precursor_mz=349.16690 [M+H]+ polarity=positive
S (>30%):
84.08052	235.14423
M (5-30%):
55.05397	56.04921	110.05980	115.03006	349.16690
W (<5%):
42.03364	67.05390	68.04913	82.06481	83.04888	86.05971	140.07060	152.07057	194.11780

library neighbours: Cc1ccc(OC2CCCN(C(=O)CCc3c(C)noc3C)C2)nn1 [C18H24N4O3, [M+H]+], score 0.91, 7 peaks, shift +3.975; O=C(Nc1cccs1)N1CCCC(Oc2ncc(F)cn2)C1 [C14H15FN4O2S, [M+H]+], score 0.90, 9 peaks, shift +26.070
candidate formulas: C17H21FN4O3 (-0.4 ppm), C18H25N2O3P (-1.9 ppm), C10H21FN10OS (-2.4 ppm), C12H24F4N4OS (-3.1 ppm), C12H25ClN8S (-4.4 ppm); 30 CHNOPSFCl formulas within 5 ppm
formula: C17H21FN4O3
precursor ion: C17H22FN4O3+
smiles: Cc1noc(C)c1CCC(=O)N1CCC(Oc2ncc(F)cn2)CC1
instrument: Orbitrap ID-X
collision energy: merged NCE 15/20/60
